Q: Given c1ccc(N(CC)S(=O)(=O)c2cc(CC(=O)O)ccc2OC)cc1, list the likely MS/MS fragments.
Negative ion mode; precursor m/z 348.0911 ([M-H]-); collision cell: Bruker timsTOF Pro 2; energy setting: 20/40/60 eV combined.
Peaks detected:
304.101	2	C16H18NO3S-
290.098	7
289.086	15	C16H17O3S-
289.077	100	C15H15NO3S-
244.054	6
184.021	29
168.997	74	C7H5O3S-
151.087	4
121.029	5	C7H5O2-
105.034	19	C7H5O-
